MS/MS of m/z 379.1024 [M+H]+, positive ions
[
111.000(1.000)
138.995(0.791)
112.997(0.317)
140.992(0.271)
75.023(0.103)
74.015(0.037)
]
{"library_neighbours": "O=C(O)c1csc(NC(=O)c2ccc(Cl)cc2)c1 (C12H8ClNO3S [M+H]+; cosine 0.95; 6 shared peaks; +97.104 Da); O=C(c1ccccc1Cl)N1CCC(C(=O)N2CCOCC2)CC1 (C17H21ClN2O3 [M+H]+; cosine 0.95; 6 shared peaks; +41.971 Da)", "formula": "C19H17ClF2N2O2", "smiles": "Fc1ccc(F)cc1NC(=O)C1CCCN(C(=O)c2ccc(Cl)cc2)C1", "instrument": "Bruker timsTOF Pro 2", "collision_energy": "60 eV", "ccs": "189.9"}
